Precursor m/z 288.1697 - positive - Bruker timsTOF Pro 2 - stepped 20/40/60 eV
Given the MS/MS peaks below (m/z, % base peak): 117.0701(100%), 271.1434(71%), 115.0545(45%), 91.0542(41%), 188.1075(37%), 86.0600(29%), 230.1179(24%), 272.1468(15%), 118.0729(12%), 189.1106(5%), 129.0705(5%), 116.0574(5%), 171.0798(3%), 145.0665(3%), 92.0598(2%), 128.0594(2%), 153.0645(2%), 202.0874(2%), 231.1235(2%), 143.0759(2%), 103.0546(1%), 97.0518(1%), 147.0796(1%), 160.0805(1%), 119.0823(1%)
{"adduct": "[M+H]+", "neutral_losses": "H3N (ammonia) to 271.1434", "formula": "C16H21N3O2", "smiles": "Cc1noc(C)c1N(C)C(=O)CCC(N)c1ccccc1"}
